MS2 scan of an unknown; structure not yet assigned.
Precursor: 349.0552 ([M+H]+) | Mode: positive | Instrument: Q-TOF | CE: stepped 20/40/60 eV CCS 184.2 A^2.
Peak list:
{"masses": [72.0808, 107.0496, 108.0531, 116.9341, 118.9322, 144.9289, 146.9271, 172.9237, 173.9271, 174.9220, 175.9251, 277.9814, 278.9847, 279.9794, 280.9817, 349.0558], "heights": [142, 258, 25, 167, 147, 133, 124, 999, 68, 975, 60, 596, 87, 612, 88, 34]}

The [M+H]+ assignment implies a neutral mass of 349.0552 - 1.0073 = 348.0479 Da.
Elemental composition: C16H17BrN2O2, +1.7 ppm, RDBE 9.
Diagnostic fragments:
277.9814 C12H9BrNO2+, loss of pyrrolidine (C4H9N)
172.9237 C5H2BrO2+, loss of C11H16N2
144.9289 C4H2BrO+, loss of C12H16N2O
116.9341 C3H2Br+, loss of C13H16N2O2
72.0808 C4H10N+, loss of C12H8BrNO2
So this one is 5-bromo-N-{4-[(pyrrolidin-1-yl)methyl]phenyl}furan-3-carboxamide, C16H17BrN2O2, with SMILES O=C(Nc1ccc(CN2CCCC2)cc1)c1coc(Br)c1.
